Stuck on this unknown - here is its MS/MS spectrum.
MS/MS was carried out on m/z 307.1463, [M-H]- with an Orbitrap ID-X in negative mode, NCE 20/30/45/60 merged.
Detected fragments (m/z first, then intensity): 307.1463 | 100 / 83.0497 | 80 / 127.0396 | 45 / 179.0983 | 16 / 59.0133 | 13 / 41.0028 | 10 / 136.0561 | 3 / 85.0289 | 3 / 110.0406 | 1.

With [M-H]- as the ion type, we get M = 307.1463 + 1.0073 = 308.1536.
Tolerance 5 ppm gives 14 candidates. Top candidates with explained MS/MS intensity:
C16H21FN2O3 -0.1 ppm, 100%
C17H25O3P -1.8 ppm, 98%
C13H22F2N2O4 -3.9 ppm, 89%
C9H18F2N8O2 +4.9 ppm, 74%
Anyone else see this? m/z 136.0561 fits C8H7FN- from C16H21FN2O3 but nothing from C17H25O3P.
best_formula=C16H21FN2O3 ppm_error=-0.1 rdbe=7
Breaking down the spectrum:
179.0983 C10H12FN2-, loss of C6H8O3
127.0396 C6H7O3-, loss of C10H13FN2
83.0497 C5H7O-, loss of C11H13FN2O2
59.0133 C2H3O2-, loss of C14H17FN2O; acetate or sugar cross-ring ion
41.0028 C2HO-, loss of C14H19FN2O2
Bond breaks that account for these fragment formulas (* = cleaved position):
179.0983 *N1CCN(c2ccc(F)cc2)CC1
127.0396 *C(=O)CC(C)CC(=O)O
59.0133 *CC(=O)O
With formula C16H21FN2O3, the structure that explains the spectrum is CC(CC(=O)O)CC(=O)N1CCN(c2ccc(F)cc2)CC1.
